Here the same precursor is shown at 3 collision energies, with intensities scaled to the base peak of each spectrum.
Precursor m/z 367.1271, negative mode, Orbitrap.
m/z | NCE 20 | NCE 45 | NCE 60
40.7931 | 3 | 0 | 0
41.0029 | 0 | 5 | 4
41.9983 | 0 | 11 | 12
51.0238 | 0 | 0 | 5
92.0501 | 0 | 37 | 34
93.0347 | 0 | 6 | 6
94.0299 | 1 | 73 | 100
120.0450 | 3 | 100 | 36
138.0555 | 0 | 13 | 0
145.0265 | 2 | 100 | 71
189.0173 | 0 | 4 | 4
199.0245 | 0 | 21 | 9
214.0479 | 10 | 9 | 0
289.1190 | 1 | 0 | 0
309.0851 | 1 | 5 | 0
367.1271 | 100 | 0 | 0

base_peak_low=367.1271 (C18H18F3N2O3-); base_peak_high=94.0299 (C5H4NO-)
Adduct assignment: [M-H]-. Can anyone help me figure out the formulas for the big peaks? 199.0245 C9H4F3NO-, 145.0265 C7H4F3-, 138.0555 C7H8NO2-, 120.0450 C7H6NO-, 94.0299 C5H4NO-, 92.0501 C6H6N-, 41.9983 CNO-. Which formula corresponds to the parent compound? C18H19F3N2O3. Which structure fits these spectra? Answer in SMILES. COCCn1cc(C(=O)NC(C)c2cccc(C(F)(F)F)c2)ccc1=O.
